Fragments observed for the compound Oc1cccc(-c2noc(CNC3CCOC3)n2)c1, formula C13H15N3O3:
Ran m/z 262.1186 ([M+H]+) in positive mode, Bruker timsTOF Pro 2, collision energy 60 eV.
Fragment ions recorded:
**intense (over 30%)** 65.0397 [C5H5+],100.0752 [C5H10NO+],71.0503 [C4H7O+],117.0452 [C7H5N2+],72.0813 [C4H10N+]
**moderate (5 to 30%)** 104.0124
Ion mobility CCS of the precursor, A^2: 159.8
